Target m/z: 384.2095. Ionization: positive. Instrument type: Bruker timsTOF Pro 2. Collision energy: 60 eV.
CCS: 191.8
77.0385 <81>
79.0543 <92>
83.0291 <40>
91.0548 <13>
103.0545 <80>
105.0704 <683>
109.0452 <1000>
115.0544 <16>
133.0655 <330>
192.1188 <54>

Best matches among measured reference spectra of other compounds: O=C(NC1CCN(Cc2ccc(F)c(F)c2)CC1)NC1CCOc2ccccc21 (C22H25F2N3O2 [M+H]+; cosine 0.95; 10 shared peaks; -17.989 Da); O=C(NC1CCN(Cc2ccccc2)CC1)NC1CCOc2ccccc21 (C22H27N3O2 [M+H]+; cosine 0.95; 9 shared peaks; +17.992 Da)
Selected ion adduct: [M+H]+
What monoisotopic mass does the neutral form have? 383.2009
Possible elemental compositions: C24H30ClNO (+1.6 ppm), C22H26FN3O2 (+3.4 ppm), C14H27F6N3O2 (+3.9 ppm), C25H25N3O (+6.4 ppm); 52 CHNOPSFCl formulas within 10 ppm
MolecularFormula: C22H26FN3O2
Which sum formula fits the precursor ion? C22H27FN3O2+
Diagnostic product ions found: 109.0452 = fluorobenzyl; 77.0385 = phenyl
Which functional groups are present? tertiary amine; urea; benzene ring; piperidine; aryl fluoride
Assigned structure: O=C(NC1CCN(Cc2ccccc2F)CC1)NC1CCOc2ccccc21
Compound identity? 1-(3,4-dihydro-2H-1-benzopyran-4-yl)-3-{1-[(2-fluorophenyl)methyl]piperidin-4-yl}urea
